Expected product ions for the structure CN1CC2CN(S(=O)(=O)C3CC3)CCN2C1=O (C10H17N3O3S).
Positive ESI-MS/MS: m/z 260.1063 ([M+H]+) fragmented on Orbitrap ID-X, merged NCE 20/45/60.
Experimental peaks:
56.0492 | 7 "C3H6N+"
57.0571 | 15 "C3H7N+"
58.0649 | 4 "C3H8N+"
85.0757 | 3 "C4H9N2+"
99.0550 | 24 "C4H7N2O+"
111.0549 | 5 "C5H7N2O+"
112.0628 | 16 "C5H8N2O+"
113.0706 | 45 "C5H9N2O+"
125.0706 | 6 "C6H9N2O+"
126.0784 | 4 "C6H10N2O+"
154.0973 | 3 "C7H12N3O+"
155.1052 | 7 "C7H13N3O+"
260.1064 | 100 "C10H18N3O3S+"
